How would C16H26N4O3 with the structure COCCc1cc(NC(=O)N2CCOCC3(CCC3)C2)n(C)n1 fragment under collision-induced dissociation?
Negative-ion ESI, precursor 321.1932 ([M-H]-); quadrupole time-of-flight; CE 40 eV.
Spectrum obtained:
-----
(83.050, 61),
(110.097, 100),
(112.077, 3),
(138.093, 3),
(139.075, 11),
(140.110, 3),
(154.099, 22),
(180.078, 3),
(321.191, 2)
-----
